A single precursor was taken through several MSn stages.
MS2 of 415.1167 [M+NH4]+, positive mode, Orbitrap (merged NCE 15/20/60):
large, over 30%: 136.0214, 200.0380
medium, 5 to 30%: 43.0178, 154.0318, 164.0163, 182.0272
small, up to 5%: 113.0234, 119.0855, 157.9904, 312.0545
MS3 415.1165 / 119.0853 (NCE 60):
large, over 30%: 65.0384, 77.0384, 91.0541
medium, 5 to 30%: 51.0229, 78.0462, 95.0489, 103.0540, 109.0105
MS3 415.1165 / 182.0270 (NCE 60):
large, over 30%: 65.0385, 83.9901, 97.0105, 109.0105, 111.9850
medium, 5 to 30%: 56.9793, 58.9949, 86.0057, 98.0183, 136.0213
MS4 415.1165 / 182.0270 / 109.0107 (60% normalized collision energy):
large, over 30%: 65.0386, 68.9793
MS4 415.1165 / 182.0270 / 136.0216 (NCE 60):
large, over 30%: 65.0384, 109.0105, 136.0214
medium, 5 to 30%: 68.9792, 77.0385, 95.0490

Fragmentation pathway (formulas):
C17H23N2O8S+, minus C9H15NO6 gives C8H8NO2S+, minus C2H3NO2 gives C6H5S+
C17H23N2O8S+, minus C9H15NO6 gives C8H8NO2S+, minus CH2O2 gives C7H6NS+
Which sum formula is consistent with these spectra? C17H19NO8S. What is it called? Faropenem daloxate. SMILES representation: c1(=O)oc(C)c(COC(=O)C2=C(C3CCCO3)SC3C(C(C)O)C(=O)N23)o1.
